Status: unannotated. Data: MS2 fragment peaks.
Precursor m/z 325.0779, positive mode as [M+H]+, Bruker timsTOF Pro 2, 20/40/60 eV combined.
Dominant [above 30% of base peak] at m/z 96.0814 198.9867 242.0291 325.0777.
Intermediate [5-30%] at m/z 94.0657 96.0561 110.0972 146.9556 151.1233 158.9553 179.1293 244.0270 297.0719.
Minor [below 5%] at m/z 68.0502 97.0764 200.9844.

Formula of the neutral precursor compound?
C12H17BrN6
Identify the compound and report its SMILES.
Cn1nncc1CN1CCC(n2cc(Br)cn2)CC1
Which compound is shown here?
4-(4-bromo-1H-pyrazol-1-yl)-1-[(1-methyl-1H-1,2,3-triazol-5-yl)methyl]piperidine
